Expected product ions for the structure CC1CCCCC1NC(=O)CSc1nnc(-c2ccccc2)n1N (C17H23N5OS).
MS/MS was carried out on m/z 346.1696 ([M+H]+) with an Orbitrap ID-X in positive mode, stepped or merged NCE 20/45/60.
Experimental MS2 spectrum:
346.1689 100 C17H24N5OS+
250.0756 3 C10H12N5OS+
233.0492 59 C10H9N4OS+
205.0544 3 C9H9N4S+
161.0820 2 C8H9N4+
131.0601 6
105.0333 2 C7H5O+
104.0493 4 C7H6N+
86.0961 24 C5H12N+
55.0541 3 C4H7+
